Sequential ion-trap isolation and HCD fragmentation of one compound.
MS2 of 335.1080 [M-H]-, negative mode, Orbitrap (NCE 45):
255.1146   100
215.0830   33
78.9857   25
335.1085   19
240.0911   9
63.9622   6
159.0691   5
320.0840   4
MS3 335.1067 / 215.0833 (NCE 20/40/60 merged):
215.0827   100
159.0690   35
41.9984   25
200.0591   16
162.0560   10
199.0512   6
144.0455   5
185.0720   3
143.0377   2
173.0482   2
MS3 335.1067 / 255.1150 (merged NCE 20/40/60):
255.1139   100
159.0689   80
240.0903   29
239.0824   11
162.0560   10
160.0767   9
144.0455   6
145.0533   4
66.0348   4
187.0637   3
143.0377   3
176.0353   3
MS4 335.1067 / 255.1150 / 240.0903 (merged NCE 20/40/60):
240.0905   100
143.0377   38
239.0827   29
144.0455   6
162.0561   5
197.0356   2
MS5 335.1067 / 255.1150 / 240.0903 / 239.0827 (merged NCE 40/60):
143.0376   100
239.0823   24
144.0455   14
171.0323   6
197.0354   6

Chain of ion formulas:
C16H19N2O4S-, minus C4H8O2S gives C12H11N2O2-
C16H19N2O4S-, minus CH4O2S gives C15H15N2O2-, minus CH3 gives C14H12N2O2-, minus H gives C14H11N2O2-
Question: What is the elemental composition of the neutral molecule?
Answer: C16H20N2O4S
Question: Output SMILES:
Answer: CC1(C)C(=O)Nc2ccc(C(=O)N3CCC(S(C)(=O)=O)C3)cc21
